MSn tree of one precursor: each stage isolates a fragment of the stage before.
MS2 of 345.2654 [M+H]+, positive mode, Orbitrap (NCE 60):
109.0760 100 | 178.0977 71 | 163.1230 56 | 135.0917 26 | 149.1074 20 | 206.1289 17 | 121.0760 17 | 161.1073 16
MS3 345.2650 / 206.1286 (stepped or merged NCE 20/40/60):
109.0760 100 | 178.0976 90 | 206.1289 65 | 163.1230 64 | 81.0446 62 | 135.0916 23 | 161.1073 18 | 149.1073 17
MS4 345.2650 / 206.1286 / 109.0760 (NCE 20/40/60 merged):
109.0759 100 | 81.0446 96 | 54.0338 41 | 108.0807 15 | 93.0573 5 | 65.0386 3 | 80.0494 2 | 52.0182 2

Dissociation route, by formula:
C20H33N4O+, minus C9H17N gives C11H16N3O+, minus C5H7NO gives C6H9N2+
Formula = C20H32N4O
Smiles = CCn1cc(C2CCN(C(=O)NCCC3=CCCCCC3)CC2)cn1
